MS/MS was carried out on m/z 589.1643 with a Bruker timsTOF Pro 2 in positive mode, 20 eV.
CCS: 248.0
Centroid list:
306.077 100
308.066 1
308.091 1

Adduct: [2M+Na]+
Formula: C13H17NO4S
Fragments: 306.077 C13H17NNaO4S+
